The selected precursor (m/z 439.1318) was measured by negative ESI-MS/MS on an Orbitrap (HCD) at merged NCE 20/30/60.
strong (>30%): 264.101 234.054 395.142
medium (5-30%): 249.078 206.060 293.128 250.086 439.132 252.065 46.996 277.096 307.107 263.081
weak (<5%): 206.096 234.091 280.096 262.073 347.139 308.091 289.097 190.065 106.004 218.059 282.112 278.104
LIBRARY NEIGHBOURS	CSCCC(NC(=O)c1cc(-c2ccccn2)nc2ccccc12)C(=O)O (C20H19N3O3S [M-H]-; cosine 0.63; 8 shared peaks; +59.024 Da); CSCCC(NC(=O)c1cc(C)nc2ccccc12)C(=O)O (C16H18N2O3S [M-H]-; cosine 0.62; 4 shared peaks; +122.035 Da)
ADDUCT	[M-H]-
NEUTRAL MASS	440.1406
FORMULA	C23H24N2O5S
FRAGMENTS	395.142 C22H23N2O3S-; 293.128 C18H17N2O2-; 264.101 C17H14NO2-
NEUTRAL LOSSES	CO2 (carbon dioxide) to 395.142
GROUPS	carboxylic acid, amide, methoxy, thioether, benzene ring, pyridine
SMILES	COc1ccc(-c2cc(C(=O)NC(CCSC)C(=O)O)c3ccccc3n2)cc1OC
